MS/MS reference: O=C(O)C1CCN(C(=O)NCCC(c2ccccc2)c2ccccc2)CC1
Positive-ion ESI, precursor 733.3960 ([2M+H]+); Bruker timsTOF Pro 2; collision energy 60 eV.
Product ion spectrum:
[84.0804=0.096(C5H10N+) 112.0759=0.461(C6H10NO+) 128.0714=0.063(C6H10NO2+) 130.0868=1.000(C6H12NO2+) 156.0659=0.182(C7H10NO3+) 193.0999=0.043(C15H13+) 212.1447=0.037(C15H18N+) 212.1490=0.024 367.2013=0.077(C22H27N2O3+)]
CCS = 276.3
